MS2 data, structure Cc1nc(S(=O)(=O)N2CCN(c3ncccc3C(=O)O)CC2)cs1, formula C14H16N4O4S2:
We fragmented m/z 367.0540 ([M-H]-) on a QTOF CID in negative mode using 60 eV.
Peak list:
Major (>30%): 92.0511 93.0461 119.0612
Moderate (5-30%): 98.0085 117.0457
Minor (<5%): 77.9656 81.9754
Ion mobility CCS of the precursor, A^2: 179.9
